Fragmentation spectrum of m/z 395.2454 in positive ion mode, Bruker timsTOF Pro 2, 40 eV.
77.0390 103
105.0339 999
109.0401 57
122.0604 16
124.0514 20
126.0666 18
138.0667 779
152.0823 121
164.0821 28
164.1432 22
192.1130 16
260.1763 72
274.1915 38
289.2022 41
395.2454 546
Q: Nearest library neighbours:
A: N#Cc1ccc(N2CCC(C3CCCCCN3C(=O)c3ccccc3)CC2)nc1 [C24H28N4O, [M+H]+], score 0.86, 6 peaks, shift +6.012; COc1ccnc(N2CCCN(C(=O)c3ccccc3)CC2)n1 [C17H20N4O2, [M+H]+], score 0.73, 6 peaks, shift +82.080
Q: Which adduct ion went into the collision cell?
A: [M+H]+
Q: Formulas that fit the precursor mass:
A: C19H38O6S (-2.0 ppm), C23H30N4O2 (+3.2 ppm), C20H34ClF3N2 (+4.7 ppm); 46 CHNOPSFCl formulas within 10 ppm
Q: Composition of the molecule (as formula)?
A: C23H30N4O2
Q: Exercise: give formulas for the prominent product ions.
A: 289.2022 C16H25N4O+, 274.1915 C16H24N3O+, 260.1763 C15H22N3O+, 152.0823 C7H10N3O+, 138.0667 C6H8N3O+, 109.0401 C5H5N2O+, 105.0339 C7H5O+, 77.0390 C6H5+
Q: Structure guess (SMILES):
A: COc1ccnc(N2CCC(C3CCCCCN3C(=O)c3ccccc3)CC2)n1
Q: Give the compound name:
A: 1-benzoyl-2-[1-(4-methoxypyrimidin-2-yl)piperidin-4-yl]azepane
